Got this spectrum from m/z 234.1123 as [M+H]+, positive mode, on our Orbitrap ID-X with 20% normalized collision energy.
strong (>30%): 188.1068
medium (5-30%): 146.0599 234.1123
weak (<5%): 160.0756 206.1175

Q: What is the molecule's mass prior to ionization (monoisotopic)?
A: 233.1052
Q: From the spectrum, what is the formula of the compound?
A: C13H15NO3
Q: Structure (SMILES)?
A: Cc1ccc(N2CCC(C(=O)O)C2=O)cc1C
